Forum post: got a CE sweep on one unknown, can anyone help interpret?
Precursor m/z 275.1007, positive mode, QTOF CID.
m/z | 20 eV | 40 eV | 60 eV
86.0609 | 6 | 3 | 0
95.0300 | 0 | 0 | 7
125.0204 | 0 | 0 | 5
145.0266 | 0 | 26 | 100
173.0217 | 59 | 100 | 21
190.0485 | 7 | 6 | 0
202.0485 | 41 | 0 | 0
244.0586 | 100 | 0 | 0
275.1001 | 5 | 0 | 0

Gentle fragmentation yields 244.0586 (C11H9F3NO2+) as the main ion, while stronger fragmentation makes 145.0266 (C7H4F3+) the main ion.
Which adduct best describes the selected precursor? [M+H]+
Which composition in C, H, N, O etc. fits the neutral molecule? C12H13F3N2O2
Structural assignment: CNC(=O)CCNC(=O)c1ccc(C(F)(F)F)cc1
